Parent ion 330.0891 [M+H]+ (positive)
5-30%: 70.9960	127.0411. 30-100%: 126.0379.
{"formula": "C14H14F3N3OS", "groups": "thiazole; trifluoromethyl", "smiles": "CCc1nc(Cn2nc(C3CC3)cc(C(F)(F)F)c2=O)cs1", "instrument": "Bruker timsTOF Pro 2", "collision_energy": "40 eV", "ccs": "171.4"}
